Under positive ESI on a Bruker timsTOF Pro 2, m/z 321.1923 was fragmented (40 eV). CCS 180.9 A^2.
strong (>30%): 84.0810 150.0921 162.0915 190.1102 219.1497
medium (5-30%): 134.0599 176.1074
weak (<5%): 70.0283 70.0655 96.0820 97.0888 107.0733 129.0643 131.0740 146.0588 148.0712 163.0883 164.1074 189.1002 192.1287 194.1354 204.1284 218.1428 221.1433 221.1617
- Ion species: [M+H]+
- Provide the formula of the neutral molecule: C16H24N4O3
- SMILES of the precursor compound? CNC(=O)NC(=O)C(C)N1CCN(c2cccc(OC)c2)CC1
- Name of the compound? 1-{2-[4-(3-methoxyphenyl)piperazin-1-yl]propanoyl}-3-methylurea
